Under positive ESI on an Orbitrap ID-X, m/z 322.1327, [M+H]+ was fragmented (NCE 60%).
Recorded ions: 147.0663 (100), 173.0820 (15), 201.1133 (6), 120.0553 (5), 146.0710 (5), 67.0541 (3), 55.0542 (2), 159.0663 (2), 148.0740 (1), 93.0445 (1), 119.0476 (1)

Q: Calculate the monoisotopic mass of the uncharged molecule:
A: 321.1259
Q: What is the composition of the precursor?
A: C14H20N5O2S+
Q: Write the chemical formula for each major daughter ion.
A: 201.1133 C11H13N4+; 173.0820 C9H9N4+; 147.0663 C7H7N4+; 146.0710 C8H8N3+; 120.0553 C6H6N3+
Q: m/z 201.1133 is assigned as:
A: C11H13N4+
Q: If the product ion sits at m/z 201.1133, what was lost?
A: C3H7NO2S
Q: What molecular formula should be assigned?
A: C14H19N5O2S
Q: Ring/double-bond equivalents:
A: 8
Q: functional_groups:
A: sulfonamide; piperidine; pyrazole
Q: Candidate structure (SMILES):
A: C1CC(NS(=O)(=O)C2CC2)CCN1c1nccn2nccc12
